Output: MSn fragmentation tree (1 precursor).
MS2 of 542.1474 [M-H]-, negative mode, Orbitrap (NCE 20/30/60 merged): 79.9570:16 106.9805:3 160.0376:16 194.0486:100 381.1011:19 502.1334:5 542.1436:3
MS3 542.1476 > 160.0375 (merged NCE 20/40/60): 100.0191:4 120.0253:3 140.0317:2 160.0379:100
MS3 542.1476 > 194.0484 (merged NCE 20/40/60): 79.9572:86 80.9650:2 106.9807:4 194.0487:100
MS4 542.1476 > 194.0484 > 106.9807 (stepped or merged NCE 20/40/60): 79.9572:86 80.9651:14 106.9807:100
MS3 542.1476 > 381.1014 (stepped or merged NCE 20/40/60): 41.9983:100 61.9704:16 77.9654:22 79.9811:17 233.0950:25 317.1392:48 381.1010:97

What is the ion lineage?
C26H23F3N5O3S- -(C19H18N4O3S)-> C7H5F3N-
Question: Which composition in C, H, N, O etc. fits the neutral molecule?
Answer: C26H24F3N5O3S
Question: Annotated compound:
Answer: PTUPB
Question: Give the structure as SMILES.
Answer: NS(=O)(=O)c1ccc(-n2nc(CCCNC(=O)Nc3ccc(C(F)(F)F)cc3)cc2-c2ccccc2)cc1
